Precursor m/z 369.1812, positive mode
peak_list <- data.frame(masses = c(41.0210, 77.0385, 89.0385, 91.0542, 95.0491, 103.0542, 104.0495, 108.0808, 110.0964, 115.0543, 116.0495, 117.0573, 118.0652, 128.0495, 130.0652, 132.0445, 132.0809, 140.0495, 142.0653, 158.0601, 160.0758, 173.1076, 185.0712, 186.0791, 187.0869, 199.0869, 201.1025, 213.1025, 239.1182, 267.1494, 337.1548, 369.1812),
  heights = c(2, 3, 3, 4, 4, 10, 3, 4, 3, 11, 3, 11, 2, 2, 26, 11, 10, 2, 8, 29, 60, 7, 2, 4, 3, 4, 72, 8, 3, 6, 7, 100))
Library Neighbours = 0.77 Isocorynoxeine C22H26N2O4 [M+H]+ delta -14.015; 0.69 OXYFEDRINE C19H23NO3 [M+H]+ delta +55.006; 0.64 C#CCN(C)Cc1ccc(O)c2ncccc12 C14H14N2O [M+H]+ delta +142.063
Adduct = [M+H]+
Formula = C21H24N2O4
Class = Organoheterocyclic compounds / Indolizidines
Smiles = O=C1Nc2ccccc2C12CCN1CC3C(C)OC=C(C(=O)OC)C3CC12
Name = Uncarine A
Main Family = Rubiaceae
Instrument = Orbitrap ID-X, MSn scans merged into one pseudo-MS2
Collision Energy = merged NCE 20/40/45/60
